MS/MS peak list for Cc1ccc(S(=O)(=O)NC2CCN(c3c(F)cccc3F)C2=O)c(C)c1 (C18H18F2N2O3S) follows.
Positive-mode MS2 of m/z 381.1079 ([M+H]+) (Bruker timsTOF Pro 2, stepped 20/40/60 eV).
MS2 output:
weak [below 5%]: 363.099
medium [5-30%]: 77.039,79.055,91.055,103.055,125.043,169.033,211.069,275.031
strong [above 30% of base peak]: 105.071,142.047,153.038,381.109
CCS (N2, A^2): 184.0
